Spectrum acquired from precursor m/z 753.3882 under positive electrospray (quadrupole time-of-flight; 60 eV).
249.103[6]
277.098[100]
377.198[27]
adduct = [2M+H]+
formula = C22H24N4O2
smiles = COc1ccccc1-c1nn(-c2ccccc2)cc1C(=O)NCC1CCCN1
